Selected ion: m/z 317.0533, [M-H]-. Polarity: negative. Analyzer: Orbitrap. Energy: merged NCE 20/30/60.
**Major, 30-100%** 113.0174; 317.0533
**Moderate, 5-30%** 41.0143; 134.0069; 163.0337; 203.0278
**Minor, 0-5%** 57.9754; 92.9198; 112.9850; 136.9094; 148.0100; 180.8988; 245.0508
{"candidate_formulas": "C19H8F2N2O (+0.3 ppm), C11H10ClF3N6 (-0.6 ppm), C14H14N4OS2 (-1.0 ppm), C14H6N8O2 (-2.5 ppm), C13H18O5S2 (+3.2 ppm); 40 CHNOPSFCl formulas within 5 ppm", "formula": "C14H14N4OS2", "fragments": "203.0278 C10H7N2OS-; 163.0337 C8H7N2S-; 148.0100 C7H4N2S-; 134.0069 C7H4NS-; 113.0174 C4H5N2S-", "rdbe": "10", "smiles": "Cc1csc(NC(=O)CN(C)c2nc3ccccc3s2)n1"}
